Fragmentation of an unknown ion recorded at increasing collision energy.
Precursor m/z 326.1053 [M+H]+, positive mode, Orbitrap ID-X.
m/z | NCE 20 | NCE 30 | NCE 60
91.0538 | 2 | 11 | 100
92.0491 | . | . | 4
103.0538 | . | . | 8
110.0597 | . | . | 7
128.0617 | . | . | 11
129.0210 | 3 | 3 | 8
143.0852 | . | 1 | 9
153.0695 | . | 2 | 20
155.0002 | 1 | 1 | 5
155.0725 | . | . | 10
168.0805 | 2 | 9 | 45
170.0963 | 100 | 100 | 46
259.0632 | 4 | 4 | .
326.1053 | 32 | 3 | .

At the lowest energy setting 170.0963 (C12H12N+) is the base peak; at the highest, 91.0538 (C7H7+) is.
{"formula": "C18H16ClN3O", "smiles": "Clc1ccc(NC(=O)C(Cc2ccccc2)n2cccc2)nc1"}
